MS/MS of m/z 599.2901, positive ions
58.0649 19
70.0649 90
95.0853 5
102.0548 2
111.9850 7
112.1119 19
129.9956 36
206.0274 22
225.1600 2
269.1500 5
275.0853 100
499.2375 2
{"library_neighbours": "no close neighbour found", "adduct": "[M+H]+", "formula": "C31H42N4O6S", "smiles": "CC(C(=O)NC(C(=O)N1CCCC1c1nc(C(=O)c2cccc(O)c2)cs1)C1CCCCC1)N(C)C(=O)OC(C)(C)C", "name": "cIAP1 ligand 1", "instrument": "Orbitrap ID-X", "collision_energy": "merged NCE 15/20/60"}
